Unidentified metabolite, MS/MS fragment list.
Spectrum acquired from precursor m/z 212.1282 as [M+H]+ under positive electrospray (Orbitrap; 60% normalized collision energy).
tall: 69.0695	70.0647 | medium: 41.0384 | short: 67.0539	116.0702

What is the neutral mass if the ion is [M+H]+? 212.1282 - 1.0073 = 211.1209 Da.
Even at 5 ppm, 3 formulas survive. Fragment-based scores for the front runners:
C11H17NO3 +0.4 ppm, 100%
C9H19F2NS +1.4 ppm, 97%
C6H18ClN5O +4.4 ppm, 0%
No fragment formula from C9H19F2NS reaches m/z 116.0702, yet C11H17NO3 explains it as C5H10NO2+.
The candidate C11H17NO3 wins on explained fragment intensity; error +0.4 ppm, RDBE 4.
Can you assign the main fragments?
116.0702 C5H10NO2+, loss of C6H8O
70.0647 C4H8N+, loss of C7H10O3; pyrrolinium (proline/pyrrolidine immonium)
69.0695 C5H9+, loss of C6H9NO3
41.0384 C3H5+, loss of C8H13NO3
Matched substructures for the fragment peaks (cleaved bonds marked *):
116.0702 *N1CCCC1C(=O)O
70.0647 *C1CCCN1*
69.0695 *C1CCCC1
Final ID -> O=C(O)C1CCCN1C(=O)C1CCCC1 | C11H17NO3
